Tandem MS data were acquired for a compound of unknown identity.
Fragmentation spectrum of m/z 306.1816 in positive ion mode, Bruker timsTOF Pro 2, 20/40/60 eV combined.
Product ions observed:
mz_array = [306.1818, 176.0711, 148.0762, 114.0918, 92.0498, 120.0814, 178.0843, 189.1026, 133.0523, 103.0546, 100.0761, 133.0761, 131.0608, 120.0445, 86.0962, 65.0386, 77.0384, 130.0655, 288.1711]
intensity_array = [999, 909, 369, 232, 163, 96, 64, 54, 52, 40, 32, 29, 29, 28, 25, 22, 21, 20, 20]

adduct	[M+H]+
formula	C16H23N3O3
groups	amide; tertiary amine; benzene ring; morpholine
smiles	CCC(=O)Nc1cccc(C(=O)NCC2CN(C)CCO2)c1
